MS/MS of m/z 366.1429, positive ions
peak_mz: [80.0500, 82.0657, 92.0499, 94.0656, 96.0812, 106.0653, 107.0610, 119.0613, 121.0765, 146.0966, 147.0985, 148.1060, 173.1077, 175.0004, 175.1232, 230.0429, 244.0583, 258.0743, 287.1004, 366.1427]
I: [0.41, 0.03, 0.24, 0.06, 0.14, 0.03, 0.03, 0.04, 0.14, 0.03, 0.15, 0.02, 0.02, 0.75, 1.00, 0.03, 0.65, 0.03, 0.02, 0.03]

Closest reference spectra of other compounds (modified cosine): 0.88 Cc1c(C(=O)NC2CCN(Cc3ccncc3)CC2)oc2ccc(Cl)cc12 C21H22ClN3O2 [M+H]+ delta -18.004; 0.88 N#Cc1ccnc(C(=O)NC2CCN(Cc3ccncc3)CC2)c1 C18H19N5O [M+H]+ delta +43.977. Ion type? [M+H]+. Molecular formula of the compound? C18H18F3N3O2. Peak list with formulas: 244.0583 C11H9F3NO2+; 175.1232 C11H15N2+; 175.0004 C7H2F3O2+; 121.0765 C7H9N2+; 96.0812 C6H10N+; 94.0656 C6H8N+; 92.0499 C6H6N+; 80.0500 C5H6N+. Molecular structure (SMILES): O=C(NC1CCN(Cc2ccncc2)CC1)c1cc(F)c(F)c(O)c1F. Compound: 2,4,5-trifluoro-3-hydroxy-N-{1-[(pyridin-4-yl)methyl]piperidin-4-yl}benzamide. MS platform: Bruker timsTOF Pro 2. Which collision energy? 40 eV. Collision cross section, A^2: 184.4.
